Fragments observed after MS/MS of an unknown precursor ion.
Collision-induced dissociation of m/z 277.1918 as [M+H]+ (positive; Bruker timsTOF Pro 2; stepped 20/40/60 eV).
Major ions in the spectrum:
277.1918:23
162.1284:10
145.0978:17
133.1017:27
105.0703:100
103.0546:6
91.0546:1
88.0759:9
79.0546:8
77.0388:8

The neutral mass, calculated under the [M+H]+ assumption, is 277.1918 - 1.0073 = 276.1845 Da.
Got 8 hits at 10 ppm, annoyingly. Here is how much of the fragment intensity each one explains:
C13H25FN2O3 -1.4 ppm, 14%
C16H24N2O2 +2.7 ppm, 100%
C9H21FN8O +8.3 ppm, 29%
Best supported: C16H24N2O2, mass error +2.7 ppm, RDBE 6.
Peak-by-peak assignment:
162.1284 C11H16N+, loss of C5H9NO2
145.0978 C6H13N2O2+, loss of C10H12
133.1017 C10H13+, loss of C6H12N2O2
105.0703 C8H9+, loss of C8H16N2O2
103.0546 C8H7+, loss of C8H18N2O2
88.0759 C4H10NO+, loss of C12H15NO
79.0546 C6H7+, loss of C10H18N2O2
77.0388 C6H5+, loss of C10H20N2O2; phenyl
Pieces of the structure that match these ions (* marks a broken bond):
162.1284 *CNC(C)Cc1ccccc1C
145.0978 *NCC(=O)N1CCOCC1
133.1017 *C(C)Cc1ccccc1C
105.0703 *Cc1ccccc1C
Note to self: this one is Cc1ccccc1CC(C)NCC(=O)N1CCOCC1, C16H24N2O2.
